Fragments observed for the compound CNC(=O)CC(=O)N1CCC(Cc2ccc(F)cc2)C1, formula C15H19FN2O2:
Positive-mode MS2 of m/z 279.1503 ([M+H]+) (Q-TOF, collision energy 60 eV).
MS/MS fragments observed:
mz:
83.0294, 103.0544, 109.0452, 115.0547, 123.0612, 133.0453, 135.0611, 146.0530, 147.0601, 148.0683
rel. int.:
0.11, 0.03, 1.00, 0.11, 0.06, 0.09, 0.15, 0.07, 0.04, 0.04
annotation:
-, C8H7+, C7H6F+, C9H7+, C8H8F+, C9H6F+, C9H8F+, C10H7F+, C10H8F+, C10H9F+
CCS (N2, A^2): 157.5
